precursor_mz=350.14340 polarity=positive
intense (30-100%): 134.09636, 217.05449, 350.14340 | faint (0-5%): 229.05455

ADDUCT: [M+H]+
NEUTRAL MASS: 349.1361
FORMULA: C19H19N5S
FRAGMENTS: 229.05455 C11H9N4S+, 217.05449 C10H9N4S+, 134.09636 C9H12N+
SMILES: Cc1ccc(NCc2nnc(SCC#N)n2-c2ccccc2)c(C)c1
INSTRUMENT: Orbitrap ID-X
COLLISION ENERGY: NCE 15
